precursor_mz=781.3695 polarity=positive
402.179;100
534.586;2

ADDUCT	[2M+Na]+
FORMULA	C22H25N3O3
FRAGMENTS	402.179 C22H25N3NaO3+
INSTRUMENT	Bruker timsTOF Pro 2
COLLISION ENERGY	20 eV
CCS	274.6
